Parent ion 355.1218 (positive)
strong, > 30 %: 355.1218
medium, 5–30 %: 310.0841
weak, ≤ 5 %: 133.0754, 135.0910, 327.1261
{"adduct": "[M+H]+", "neutral_mass": "354.1150", "candidate_formulas": "C18H18N4O2S (-1.5 ppm), C19H24Cl2O2 (-2.3 ppm), C11H21ClFN6O2P (+2.6 ppm), C10H17ClF2N8O2 (+4.0 ppm), C18H15FN4O3 (+4.8 ppm); 47 CHNOPSFCl formulas within 5 ppm", "formula": "C18H18N4O2S", "rdbe": "12", "smiles": "CCOc1ccc2nc(NC(=O)c3cc(C)nc(C4CC4)n3)sc2c1", "instrument": "Orbitrap ID-X", "collision_energy": "20% (normalized)"}
